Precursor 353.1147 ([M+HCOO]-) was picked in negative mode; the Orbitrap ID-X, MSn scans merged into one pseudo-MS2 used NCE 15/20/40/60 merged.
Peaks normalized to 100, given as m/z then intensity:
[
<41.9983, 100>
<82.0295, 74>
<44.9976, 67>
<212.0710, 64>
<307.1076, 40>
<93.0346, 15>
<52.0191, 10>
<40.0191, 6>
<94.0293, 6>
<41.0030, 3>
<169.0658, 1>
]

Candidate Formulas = C9H18FN6O3P (+1.0 ppm), C18H16N2O3 (+1.3 ppm), C12H17N6O2P (+4.7 ppm); 24 CHNOPSFCl formulas within 5 ppm
Formula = C18H16N2O3
Precursor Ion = C19H17N2O5-
Fragments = 307.1076 C18H15N2O3-, 212.0710 C13H10NO2-, 93.0346 C6H5O-, 82.0295 C4H4NO-, 41.9983 CNO-
Neutral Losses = CH2O2 (formic acid from the adduct) to 307.1076
Rdbe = 12
Smiles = Cc1oncc1CNC(=O)c1ccc(Oc2ccccc2)cc1
